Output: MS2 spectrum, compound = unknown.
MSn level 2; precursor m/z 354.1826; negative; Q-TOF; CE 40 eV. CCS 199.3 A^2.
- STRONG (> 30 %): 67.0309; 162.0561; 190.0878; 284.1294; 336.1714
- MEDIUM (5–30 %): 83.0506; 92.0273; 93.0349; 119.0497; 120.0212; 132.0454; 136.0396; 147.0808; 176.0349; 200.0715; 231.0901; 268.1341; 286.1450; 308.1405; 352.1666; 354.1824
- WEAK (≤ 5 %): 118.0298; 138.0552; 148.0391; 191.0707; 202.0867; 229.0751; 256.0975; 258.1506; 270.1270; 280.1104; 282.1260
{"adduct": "[M-H]-", "neutral_mass": "355.1896", "precursor_ion": "C20H24N3O3-", "fragments": "190.0878 C11H12NO2-; 162.0561 C9H8NO2-; 67.0309 C3H3N2-", "formula": "C20H25N3O3", "rdbe": "10", "groups": "amide, alcohol, benzene ring, pyrazole", "smiles": "O=C(NC1CC(Cn2cccn2)CC1O)c1ccc(OC2CCC2)cc1"}
